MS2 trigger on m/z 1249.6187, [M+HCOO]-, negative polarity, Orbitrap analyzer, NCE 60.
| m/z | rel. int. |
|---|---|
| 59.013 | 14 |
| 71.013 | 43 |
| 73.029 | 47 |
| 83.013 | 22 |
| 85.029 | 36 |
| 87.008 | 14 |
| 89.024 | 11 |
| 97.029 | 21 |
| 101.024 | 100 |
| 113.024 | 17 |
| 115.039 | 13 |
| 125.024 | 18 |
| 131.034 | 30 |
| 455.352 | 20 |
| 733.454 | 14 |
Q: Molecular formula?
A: C59H96O25
Q: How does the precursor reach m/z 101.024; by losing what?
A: C56H92O24
Q: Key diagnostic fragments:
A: 113.024 = hexuronic-acid or hexose ring fragment; 59.013 = acetate or sugar cross-ring ion
Q: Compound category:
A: Lipids and lipid-like molecules > Prenol lipids
Q: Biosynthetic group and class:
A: Terpenoids; Triterpenoids
Q: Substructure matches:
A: ester; alcohol; glycoside
Q: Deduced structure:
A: CC1OC(OC2C(CO)OC(OCC3OC(OC(=O)C45CCC(C)(C)CC4C4=CCC6C7(C)CCC(OC8OCC(O)C(O)C8OC8OC(C)C(O)C(O)C8O)C(C)(C)C7CCC6(C)C4(C)CC5)C(O)C(O)C3O)C(O)C2O)C(O)C(O)C1O
Q: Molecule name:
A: Hederasaponin B
Q: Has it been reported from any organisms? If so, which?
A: Hedera helix, Eleutherococcus senticosus, among others
